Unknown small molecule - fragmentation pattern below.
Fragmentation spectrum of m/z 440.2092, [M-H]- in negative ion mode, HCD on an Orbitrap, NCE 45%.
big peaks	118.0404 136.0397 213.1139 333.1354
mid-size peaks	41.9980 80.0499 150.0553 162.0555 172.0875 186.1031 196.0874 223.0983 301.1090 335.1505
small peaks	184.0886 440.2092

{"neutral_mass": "441.2165", "precursor_ion": "C26H26N5O2-", "fragments": "333.1354 C19H17N4O2-, 213.1139 C12H13N4-, 186.1031 C11H12N3-, 136.0397 C7H6NO2-, 118.0404 C6H4N3-", "formula": "C26H27N5O2", "rdbe": "16", "class": "Organoheterocyclic compounds > Piperidines", "groups": "amide; methoxy; benzene ring; pyridine; piperidine", "smiles": "COc1ccccc1C(=O)N1CCCC2(C1)Nc1cccnc1N=C2NCc1ccccc1"}
